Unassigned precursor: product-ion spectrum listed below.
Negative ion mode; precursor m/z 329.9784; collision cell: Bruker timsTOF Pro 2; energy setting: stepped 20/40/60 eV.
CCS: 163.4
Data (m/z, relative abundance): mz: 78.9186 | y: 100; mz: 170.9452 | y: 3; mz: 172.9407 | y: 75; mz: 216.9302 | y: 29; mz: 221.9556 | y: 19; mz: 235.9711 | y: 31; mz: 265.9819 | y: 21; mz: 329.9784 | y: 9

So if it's [M-H]-, the molecule itself is 329.9784 + 1.0073 = 330.9857 Da.
Elemental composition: C12H11BrFNO4, +0.4 ppm, RDBE 7.
Fragment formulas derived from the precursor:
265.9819 C11H9BrNO2-, loss of CHFO2
235.9711 C10H7BrNO-, loss of C2H3FO3
221.9556 C9H5BrNO-, loss of C3H5FO3
172.9407 C6H3BrF-, loss of C6H7NO4
78.9186 Br-, loss of C12H10FNO4; bromide
Substructure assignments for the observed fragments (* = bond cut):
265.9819 *c1ccc(Br)cc1C(=O)N1CCOCC1*
172.9407 *c1cc(Br)ccc1F
Thus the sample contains 4-(5-bromo-2-fluorobenzoyl)morpholine-3-carboxylic acid (C12H11BrFNO4), drawn as O=C(O)C1COCCN1C(=O)c1cc(Br)ccc1F.
